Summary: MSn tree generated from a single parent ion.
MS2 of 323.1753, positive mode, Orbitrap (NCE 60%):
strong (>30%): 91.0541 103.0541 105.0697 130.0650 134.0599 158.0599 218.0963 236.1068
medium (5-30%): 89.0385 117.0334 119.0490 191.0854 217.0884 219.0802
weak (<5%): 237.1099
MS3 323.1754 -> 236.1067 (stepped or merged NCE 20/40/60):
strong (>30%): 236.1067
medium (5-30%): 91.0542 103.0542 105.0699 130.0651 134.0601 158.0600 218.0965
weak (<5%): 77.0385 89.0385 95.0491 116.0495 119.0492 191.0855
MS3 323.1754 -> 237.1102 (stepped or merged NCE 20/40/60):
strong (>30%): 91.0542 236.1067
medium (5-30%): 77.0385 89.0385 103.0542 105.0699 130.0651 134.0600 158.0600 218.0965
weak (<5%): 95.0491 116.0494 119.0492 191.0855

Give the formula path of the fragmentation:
C20H23N2O2+ -(C4H9NO)-> C16H14NO+
Adduct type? [M+H]+. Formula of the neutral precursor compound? C20H22N2O2. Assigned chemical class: Organic acids and derivatives > Carboxylic acids and derivatives > Amino acids, peptides, and analogues. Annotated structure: CC(C)NC(=O)C(Cc1ccccc1)N1Cc2ccccc2C1=O.
